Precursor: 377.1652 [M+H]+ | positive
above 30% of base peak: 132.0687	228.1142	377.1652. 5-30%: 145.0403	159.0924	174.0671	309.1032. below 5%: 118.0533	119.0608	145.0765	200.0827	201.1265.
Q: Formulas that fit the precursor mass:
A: C13H27F3N4OS2 (+0.2 ppm), C18H24N4O3S (+2.7 ppm), C17H29Cl2F3O (+8.4 ppm); 99 CHNOPSFCl formulas within 10 ppm
Q: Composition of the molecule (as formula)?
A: C18H24N4O3S
Q: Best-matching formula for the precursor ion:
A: C18H25N4O3S+
Q: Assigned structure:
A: O=C(c1cccc2nccn12)N1CCCC(S(=O)(=O)NC2CCCC2)C1
Q: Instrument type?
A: Bruker timsTOF Pro 2
Q: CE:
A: 40 eV
Q: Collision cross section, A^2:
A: 185.9
